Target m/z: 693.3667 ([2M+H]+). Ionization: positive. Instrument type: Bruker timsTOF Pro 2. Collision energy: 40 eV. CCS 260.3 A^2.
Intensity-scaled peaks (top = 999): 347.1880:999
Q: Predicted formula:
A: C21H22N4O
Q: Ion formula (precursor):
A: C42H45N8O2+
Q: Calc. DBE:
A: 13
